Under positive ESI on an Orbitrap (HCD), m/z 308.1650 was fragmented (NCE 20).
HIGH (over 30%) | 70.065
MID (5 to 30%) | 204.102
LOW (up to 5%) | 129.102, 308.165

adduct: [M+H-H2O]+
neutral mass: 325.1678
candidate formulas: C13H23N7OS (-0.6 ppm), C14H29Cl2N3O (-1.5 ppm), C20H23NO3 (+1.5 ppm), C12H27N3O5S (+3.5 ppm), C14H24N5O2P (+4.7 ppm); 14 CHNOPSFCl formulas within 5 ppm
formula: C20H23NO3
diagnostic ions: 70.065 = pyrrolinium (proline/pyrrolidine immonium)
smiles: O=C(Cc1ccc(O)cc1)N1CCCC1CC(O)c1ccccc1
